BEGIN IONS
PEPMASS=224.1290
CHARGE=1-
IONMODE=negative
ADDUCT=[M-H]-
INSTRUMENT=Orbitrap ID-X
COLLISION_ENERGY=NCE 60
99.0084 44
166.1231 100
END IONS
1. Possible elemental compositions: C12H19NO3 (-1.0 ppm), C7H20ClN5O (+2.8 ppm), C6H20N5O2P (+3.6 ppm); 4 CHNOPSFCl formulas within 5 ppm
2. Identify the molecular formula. C12H19NO3
3. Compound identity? 1-cycloheptyl-5-oxopyrrolidine-3-carboxylic acid
4. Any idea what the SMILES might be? O=C(O)C1CC(=O)N(C2CCCCCC2)C1
